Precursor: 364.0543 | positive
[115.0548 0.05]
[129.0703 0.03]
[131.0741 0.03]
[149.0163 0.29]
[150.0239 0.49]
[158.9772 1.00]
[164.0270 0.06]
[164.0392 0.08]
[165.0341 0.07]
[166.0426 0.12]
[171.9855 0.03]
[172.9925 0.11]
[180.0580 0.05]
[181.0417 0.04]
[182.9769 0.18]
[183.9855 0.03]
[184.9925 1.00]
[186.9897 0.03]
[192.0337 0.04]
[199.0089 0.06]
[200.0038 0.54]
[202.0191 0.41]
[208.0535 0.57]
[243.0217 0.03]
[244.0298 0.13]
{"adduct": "[M+H]+", "candidate_formulas": "C15H19Cl2NO3S (+2.1 ppm), C20H11FNO3P (+2.7 ppm), C9H20Cl2N5O2PS (+4.9 ppm); 141 CHNOPSFCl formulas within 10 ppm", "formula": "C15H19Cl2NO3S", "precursor_ion": "C15H20Cl2NO3S+", "fragments": "208.0535 C11H11ClNO+; 200.0038 C9H8Cl2N+; 184.9925 C9H7Cl2+; 158.9772 C7H5Cl2+; 150.0239 C4H8NO3S+", "smiles": "CC(C)(C)S(=O)(=O)CC(=O)NC1CC1c1ccc(Cl)cc1Cl", "instrument": "Bruker timsTOF Pro 2", "collision_energy": "40 eV", "ccs": "190.3"}
